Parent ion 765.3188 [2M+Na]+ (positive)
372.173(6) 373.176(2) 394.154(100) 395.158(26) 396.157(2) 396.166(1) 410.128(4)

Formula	C20H22FN3O3
Instrument	Bruker timsTOF Pro 2
Collision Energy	20 eV
Ccs	282.9
